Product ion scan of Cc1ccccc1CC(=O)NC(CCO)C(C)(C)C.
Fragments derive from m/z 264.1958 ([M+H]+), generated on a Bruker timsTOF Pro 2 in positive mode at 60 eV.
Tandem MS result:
105.0707 100 C8H9+ / 79.0554 23 C6H7+ / 77.0398 21 C6H5+ / 103.0551 17 C8H7+ / 91.0549 2 C7H7+
